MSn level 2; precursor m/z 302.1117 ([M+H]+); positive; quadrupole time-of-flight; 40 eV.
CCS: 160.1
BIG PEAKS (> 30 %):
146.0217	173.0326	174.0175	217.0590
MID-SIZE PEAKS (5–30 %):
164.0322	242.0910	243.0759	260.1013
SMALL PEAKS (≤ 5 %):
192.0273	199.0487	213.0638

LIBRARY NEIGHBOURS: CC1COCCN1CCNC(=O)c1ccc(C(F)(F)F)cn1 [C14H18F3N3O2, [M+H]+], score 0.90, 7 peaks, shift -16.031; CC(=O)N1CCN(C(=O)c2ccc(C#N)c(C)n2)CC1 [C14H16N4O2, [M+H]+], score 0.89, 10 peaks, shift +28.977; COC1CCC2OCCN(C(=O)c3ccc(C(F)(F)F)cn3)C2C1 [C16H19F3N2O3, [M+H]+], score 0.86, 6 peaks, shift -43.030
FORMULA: C13H14F3N3O2
PRECURSOR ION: C13H15F3N3O2+
FRAGMENTS: 260.1013 C11H13F3N3O+; 243.0759 C11H10F3N2O+; 242.0910 C11H11F3N3+; 217.0590 C9H8F3N2O+; 213.0638 C10H8F3N2+; 174.0175 C7H3F3NO+; 173.0326 C7H4F3N2+; 146.0217 C6H3F3N+
SMILES: CC(=O)N1CCN(C(=O)c2ccc(C(F)(F)F)cn2)CC1
NAME: 1-{4-[5-(trifluoromethyl)pyridine-2-carbonyl]piperazin-1-yl}ethan-1-one
